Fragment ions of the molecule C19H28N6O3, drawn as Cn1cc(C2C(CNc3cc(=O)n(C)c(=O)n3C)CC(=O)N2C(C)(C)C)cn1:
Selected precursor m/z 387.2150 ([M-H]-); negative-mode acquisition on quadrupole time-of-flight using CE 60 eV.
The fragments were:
{"peak_list": [[82.0293,0.11,"C4H4NO-"],[87.0566,0.11],[97.0408,1.00,"C4H5N2O-"],[111.0561,0.11,"C5H7N2O-"],[112.0275,0.09],[121.0773,0.09,"C7H9N2-"],[139.0512,0.20,"C6H7N2O2-"],[154.0623,0.74,"C6H8N3O2-"],[159.0802,0.15],[162.0674,0.68,"C8H8N3O-"],[174.1038,0.11],[200.0831,0.08]]}
CCS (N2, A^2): 196.5
